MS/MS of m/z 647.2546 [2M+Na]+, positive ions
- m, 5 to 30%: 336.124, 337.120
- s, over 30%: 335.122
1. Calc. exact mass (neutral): 312.1319
2. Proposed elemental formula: C12H22F2N2O3S
3. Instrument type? Bruker timsTOF Pro 2
4. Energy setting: 40 eV
5. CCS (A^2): 245.1
